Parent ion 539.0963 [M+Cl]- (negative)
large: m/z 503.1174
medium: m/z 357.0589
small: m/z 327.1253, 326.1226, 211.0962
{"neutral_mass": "504.1268", "candidate_formulas": "C24H24O12 (+0.2 ppm), C19H27ClFN6O3PS (-1.3 ppm), C26H30ClO4PS (-4.4 ppm), C19H31Cl2F5O3S (-4.4 ppm), C25H26Cl2F4O2 (+4.6 ppm); 266 CHNOPSFCl formulas within 5 ppm", "formula": "C24H24O12", "class": "Phenylpropanoids and polyketides > Flavonoids > Flavonoid glycosides", "smiles": "COc1cc(O)c2c(=O)c(OC3OC(C)C(O)C(O)C3O)c(-c3ccc(O)cc3)oc2c1OC(C)=O", "instrument": "Orbitrap ID-X", "collision_energy": "NCE 15%"}
